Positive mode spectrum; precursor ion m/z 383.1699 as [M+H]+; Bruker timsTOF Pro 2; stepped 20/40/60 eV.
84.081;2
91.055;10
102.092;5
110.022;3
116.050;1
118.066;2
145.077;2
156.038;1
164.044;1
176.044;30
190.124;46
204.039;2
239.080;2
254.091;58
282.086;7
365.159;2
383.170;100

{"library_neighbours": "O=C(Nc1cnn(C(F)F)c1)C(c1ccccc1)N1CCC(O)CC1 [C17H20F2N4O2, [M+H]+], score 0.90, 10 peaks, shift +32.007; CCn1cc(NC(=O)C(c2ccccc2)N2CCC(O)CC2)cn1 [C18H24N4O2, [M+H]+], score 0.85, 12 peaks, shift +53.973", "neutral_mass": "382.1617", "candidate_formulas": "C18H21F3N4O2 (+2.5 ppm), C13H27F4N2O4P (-4.8 ppm), C15H30N2O5S2 (+7.9 ppm), C18H27N2O5P (-8.2 ppm); 97 CHNOPSFCl formulas within 10 ppm", "formula": "C18H21F3N4O2", "fragments": "282.086 C13H11F3N3O+, 254.091 C12H11F3N3+, 176.044 C6H5F3N3+, 102.092 C5H12NO+", "smiles": "O=C(Nc1cnn(CC(F)(F)F)c1)C(c1ccccc1)N1CCC(O)CC1"}
